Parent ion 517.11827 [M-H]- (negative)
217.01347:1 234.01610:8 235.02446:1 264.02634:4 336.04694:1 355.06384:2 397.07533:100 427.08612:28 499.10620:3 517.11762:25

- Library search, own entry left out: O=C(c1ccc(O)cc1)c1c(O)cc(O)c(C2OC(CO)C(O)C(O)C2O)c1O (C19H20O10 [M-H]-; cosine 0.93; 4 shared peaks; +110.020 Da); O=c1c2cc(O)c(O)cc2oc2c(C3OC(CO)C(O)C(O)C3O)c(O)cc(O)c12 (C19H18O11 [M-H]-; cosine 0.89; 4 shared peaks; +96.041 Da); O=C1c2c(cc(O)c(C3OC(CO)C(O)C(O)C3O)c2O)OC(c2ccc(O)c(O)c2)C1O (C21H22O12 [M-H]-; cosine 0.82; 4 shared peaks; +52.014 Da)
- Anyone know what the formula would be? C21H26O15
- Assign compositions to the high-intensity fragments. 427.08612 C18H19O12-, 397.07533 C17H17O11-, 264.02634 C12H8O7-, 234.01610 C11H6O6-
- What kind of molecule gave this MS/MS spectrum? Phenylpropanoids and polyketides > Coumarins and derivatives > Coumarin glycosides
- Translate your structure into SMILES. OCC1OC(Oc2c(O)c(C3OC(CO)C(O)C(O)C3O)c(O)c3ccc(=O)oc23)C(O)C(O)C1O
- Instrument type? Orbitrap ID-X
- Which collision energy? NCE 20%
